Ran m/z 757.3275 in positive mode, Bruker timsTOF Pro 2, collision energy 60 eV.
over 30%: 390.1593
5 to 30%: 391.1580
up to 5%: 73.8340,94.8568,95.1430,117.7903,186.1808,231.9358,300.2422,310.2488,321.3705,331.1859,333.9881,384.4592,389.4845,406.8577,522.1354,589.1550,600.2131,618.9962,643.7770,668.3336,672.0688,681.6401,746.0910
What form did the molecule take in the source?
[2M+Na]+
exact_mass_neutral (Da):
367.1685
Molecular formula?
C24H21N3O
Formula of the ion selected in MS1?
C48H42N6NaO2+
